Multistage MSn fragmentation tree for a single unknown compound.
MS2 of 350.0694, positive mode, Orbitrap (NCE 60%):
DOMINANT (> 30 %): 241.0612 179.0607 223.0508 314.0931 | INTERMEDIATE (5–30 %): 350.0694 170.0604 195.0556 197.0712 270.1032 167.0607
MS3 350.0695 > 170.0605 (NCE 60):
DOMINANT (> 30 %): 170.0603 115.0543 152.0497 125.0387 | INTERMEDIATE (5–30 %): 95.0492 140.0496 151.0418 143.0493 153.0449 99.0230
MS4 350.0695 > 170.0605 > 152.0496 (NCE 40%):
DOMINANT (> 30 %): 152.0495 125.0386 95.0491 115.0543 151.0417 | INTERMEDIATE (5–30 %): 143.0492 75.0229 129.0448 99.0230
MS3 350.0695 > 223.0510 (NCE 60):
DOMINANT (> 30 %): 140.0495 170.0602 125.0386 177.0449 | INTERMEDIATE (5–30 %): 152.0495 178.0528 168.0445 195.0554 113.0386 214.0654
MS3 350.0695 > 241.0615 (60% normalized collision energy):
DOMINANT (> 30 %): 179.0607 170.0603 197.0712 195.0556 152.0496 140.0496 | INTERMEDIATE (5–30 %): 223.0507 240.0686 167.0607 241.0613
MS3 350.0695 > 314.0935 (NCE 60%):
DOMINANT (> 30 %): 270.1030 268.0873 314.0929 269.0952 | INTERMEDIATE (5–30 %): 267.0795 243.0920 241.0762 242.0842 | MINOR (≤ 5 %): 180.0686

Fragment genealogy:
C19H13ClN3O2+ -(C6H6ClN)-> C13H7N2O2+
C19H13ClN3O2+ -(ClH)-> C19H12N3O2+
- How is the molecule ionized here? [M+H]+
- Which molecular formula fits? C19H12ClN3O2
- Class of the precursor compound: Diazanaphthalenes / Naphthyridines
- Enter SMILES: O=C(O)c1ccc2c(c1)nc(Nc1cccc(Cl)c1)c1ccncc12
- What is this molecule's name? Silmitasertib
